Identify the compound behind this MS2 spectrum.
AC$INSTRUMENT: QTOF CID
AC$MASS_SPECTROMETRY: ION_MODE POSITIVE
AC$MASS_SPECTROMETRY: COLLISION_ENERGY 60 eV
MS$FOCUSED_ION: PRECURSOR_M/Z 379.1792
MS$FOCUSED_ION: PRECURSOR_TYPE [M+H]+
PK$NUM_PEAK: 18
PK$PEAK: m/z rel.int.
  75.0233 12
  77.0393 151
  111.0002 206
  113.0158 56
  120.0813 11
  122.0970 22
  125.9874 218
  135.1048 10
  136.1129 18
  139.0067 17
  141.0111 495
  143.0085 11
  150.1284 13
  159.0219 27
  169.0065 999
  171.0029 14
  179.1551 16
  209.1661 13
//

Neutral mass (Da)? 378.1710
Which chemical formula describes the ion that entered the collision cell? C20H28ClN2O3+
Fragment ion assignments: 169.0065 C8H6ClO2+, 141.0111 C7H6ClO+, 125.9874 C6H3ClO+, 113.0158 C6H6Cl+, 111.0002 C6H4Cl+, 77.0393 C6H5+
Which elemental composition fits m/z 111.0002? C6H4Cl+
To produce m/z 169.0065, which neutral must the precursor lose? C12H22N2O
Is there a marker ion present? 77.0393 = phenyl
Give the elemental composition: C20H27ClN2O3
Unsaturation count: 8
What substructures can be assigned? amide; methoxy; tertiary amine; benzene ring; piperidine; pyrrolidine; aryl chloride
Propose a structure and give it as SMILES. CCN1CC2(CCN(C(=O)c3ccc(Cl)c(OC)c3)CC2)C2COCC21
